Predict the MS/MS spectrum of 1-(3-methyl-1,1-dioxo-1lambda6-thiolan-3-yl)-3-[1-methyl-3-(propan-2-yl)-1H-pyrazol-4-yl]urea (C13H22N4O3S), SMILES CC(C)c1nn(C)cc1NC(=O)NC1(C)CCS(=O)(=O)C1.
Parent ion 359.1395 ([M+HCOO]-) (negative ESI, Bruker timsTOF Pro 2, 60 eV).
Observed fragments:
63.9617;47.7[O2S-] 78.9855;100.0[CH3O2S-] 123.0790;10.6 131.0175;14.4[C5H7O2S-] 148.0446;2.3[C5H10NO2S-]
148.0770;6.6
